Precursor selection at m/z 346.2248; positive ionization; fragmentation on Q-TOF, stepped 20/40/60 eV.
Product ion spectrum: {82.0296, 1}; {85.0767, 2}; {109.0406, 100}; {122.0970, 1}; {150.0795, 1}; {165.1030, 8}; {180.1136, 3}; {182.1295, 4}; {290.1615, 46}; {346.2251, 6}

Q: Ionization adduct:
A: [M+H]+
Q: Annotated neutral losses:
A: C4H8 (butene) to 290.1615
Q: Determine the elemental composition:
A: C18H27N5O2
Q: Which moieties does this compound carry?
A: amide, pyrazole
Q: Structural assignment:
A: C(NC(=O)c1cn(C(C)(C)C)nc1C)(c1nc(C2CC2)no1)C(C)C
